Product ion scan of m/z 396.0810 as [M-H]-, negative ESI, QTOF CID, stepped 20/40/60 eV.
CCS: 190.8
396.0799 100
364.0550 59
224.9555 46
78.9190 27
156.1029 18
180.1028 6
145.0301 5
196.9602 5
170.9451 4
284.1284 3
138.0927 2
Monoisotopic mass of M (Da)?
397.0889
Determine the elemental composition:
C18H24BrNO4
Can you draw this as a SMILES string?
COc1ccc(Br)cc1CCC(=O)N1CCCC(CCC(=O)O)C1
